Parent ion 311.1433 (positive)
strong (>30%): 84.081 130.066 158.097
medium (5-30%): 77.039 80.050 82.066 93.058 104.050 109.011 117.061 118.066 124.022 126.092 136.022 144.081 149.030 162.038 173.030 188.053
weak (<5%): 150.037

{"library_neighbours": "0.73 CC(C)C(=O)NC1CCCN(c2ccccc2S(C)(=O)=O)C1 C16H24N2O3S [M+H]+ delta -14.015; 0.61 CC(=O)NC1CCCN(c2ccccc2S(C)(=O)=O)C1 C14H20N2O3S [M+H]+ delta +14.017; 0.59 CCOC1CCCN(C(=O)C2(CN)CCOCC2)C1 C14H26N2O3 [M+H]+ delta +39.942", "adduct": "[M+H]+", "candidate_formulas": "C8H22N8OS2 (+0.7 ppm), C15H22N2O3S (+2.9 ppm), C7H18F4N6O3 (-5.2 ppm), C12H26N2O3S2 (-7.9 ppm), C15H25ClF2S (+8.6 ppm); 35 CHNOPSFCl formulas within 10 ppm", "formula": "C15H22N2O3S", "fragments": "158.097 C11H12N+; 144.081 C10H10N+; 130.066 C9H8N+; 126.092 C7H12NO+; 109.011 C6H5S+; 104.050 C7H6N+; 93.058 C6H7N+; 84.081 C5H10N+", "smiles": "CCS(=O)(=O)c1ccccc1N1CCCC(NC(C)=O)C1", "name": "N-{1-[2-(ethanesulfonyl)phenyl]piperidin-3-yl}acetamide", "instrument": "Bruker timsTOF Pro 2", "collision_energy": "60 eV", "ccs": "165.0"}
